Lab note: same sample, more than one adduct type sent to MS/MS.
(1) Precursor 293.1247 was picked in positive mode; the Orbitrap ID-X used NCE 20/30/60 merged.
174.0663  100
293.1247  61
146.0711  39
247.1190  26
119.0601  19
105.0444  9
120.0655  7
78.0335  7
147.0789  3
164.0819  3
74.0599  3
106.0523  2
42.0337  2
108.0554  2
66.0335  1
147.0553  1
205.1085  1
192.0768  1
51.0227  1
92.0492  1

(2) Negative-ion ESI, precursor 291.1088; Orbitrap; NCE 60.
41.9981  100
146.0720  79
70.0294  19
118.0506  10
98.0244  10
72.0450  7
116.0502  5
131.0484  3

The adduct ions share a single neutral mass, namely 292.1174 from 293.1247 as [M+H]+; 292.1161 from 291.1088 as [M-H]-.
{"formula": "C13H16N4O4", "fragments": "from the [M+H]+ precursor, 247.1190 C12H15N4O2+, 174.0663 C9H8N3O+, 147.0789 C8H9N3+, 146.0711 C8H8N3+, 120.0655 C4H10NO3+", "smiles": "Cc1cc2ncc(C(=O)NCC(C)(O)C(=O)O)c(C)n2n1"}
